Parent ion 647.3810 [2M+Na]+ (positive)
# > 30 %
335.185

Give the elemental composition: C18H24N4O. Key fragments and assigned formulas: 335.185 C18H24N4NaO+. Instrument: Bruker timsTOF Pro 2. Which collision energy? 40 eV. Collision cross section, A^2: 267.3.
